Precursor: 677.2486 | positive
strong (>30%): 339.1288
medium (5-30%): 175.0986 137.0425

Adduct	[2M+H]+
Formula	C18H18N4OS
Groups	amide, thioether, benzene ring
Smiles	CSc1ccc(CC(=O)Nc2cccc(-c3n[nH]c(C)n3)c2)cc1
Instrument	Bruker timsTOF Pro 2
Collision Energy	60 eV
Ccs	251.2
